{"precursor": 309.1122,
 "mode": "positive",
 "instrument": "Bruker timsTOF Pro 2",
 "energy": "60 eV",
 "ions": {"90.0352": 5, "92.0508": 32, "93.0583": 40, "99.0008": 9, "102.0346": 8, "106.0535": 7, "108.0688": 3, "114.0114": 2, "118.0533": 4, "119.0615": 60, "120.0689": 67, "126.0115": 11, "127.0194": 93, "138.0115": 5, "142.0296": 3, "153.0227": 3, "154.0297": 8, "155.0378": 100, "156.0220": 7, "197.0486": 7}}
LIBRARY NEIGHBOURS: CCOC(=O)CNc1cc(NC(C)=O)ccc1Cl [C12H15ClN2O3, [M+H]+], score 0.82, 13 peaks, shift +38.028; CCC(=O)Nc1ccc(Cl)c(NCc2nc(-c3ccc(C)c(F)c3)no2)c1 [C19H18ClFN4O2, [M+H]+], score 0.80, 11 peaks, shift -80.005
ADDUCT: [M+H]+
FORMULA: C14H17ClN4O2
SMILES: CCCc1noc(CNc2cc(NC(C)=O)ccc2Cl)n1
NAME: N-(4-chloro-3-{[(3-propyl-1,2,4-oxadiazol-5-yl)methyl]amino}phenyl)acetamide
